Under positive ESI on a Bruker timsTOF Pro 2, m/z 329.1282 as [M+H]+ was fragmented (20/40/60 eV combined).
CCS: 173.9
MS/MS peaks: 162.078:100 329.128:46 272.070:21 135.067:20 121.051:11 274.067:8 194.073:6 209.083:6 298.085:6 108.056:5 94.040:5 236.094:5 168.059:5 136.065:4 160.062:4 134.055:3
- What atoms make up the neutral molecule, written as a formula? C16H17ClN6
- Top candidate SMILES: CN1CCN(c2nccn3cnnc23)CC1c1ccccc1Cl
- Proper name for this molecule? 2-(2-chlorophenyl)-1-methyl-4-{[1,2,4]triazolo[4,3-a]pyrazin-8-yl}piperazine
